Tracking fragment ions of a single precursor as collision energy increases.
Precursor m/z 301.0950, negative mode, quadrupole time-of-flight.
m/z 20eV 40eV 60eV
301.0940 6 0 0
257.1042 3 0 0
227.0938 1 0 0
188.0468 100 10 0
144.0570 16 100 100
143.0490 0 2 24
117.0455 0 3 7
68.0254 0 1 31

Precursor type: [M-H]-. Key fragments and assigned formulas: 144.0570 C8H6N3-; 68.0254 C2H2N3-. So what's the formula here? C14H14N4O4. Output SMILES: c1ncn(-c2ccc(C(=O)N3CCOCC3C(=O)O)cc2)n1.
